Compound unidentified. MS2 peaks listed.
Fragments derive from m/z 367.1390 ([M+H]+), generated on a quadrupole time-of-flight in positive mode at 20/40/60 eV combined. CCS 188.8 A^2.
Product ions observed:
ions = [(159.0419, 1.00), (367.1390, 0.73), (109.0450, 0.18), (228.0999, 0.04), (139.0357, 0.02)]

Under [M+H]+, neutral M equals 367.1390 - 1.0073 = 366.1317 Da.
102 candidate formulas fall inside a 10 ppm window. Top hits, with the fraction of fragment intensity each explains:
C14H18F4N4O3 +0.6 ppm, 100%
C12H15FN10O3 +1.3 ppm, 100%
C17H17F3N4O2 +3.7 ppm, 100%
Fragment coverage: C17H17F3N4O2 equals C14H18F4N4O3. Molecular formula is C17H17F3N4O2 (+3.7 ppm, RDBE 10).
Key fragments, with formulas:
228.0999 C12H13F3N+, loss of C5H5N3O2
159.0419 C8H6F3+, loss of C9H12N4O2
109.0450 C7H6F+, loss of C10H12F2N4O2
For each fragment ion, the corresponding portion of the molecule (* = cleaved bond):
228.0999 *C1CCN(Cc2ccc(C(F)(F)F)cc2)C1
159.0419 *Cc1ccc(C(F)(F)F)cc1
So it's O=C(NC1CCN(Cc2ccc(C(F)(F)F)cc2)C1)c1ccc(=O)[nH]n1, which fits C17H17F3N4O2.
